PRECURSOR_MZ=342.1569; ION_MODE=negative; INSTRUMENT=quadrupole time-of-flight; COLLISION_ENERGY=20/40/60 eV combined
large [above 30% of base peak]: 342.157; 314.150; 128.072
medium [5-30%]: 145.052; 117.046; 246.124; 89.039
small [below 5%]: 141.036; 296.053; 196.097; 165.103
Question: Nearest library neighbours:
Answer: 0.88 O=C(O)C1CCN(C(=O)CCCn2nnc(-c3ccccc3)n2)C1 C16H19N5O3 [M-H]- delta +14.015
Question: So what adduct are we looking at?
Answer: [M-H]-
Question: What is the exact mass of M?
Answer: 343.1644
Question: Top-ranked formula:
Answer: C17H21N5O3
Question: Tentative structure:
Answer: CC1(C(=O)O)CCN(C(=O)CCCn2nnc(-c3ccccc3)n2)C1
Question: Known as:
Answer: 3-methyl-1-[4-(5-phenyl-2H-1,2,3,4-tetrazol-2-yl)butanoyl]pyrrolidine-3-carboxylic acid
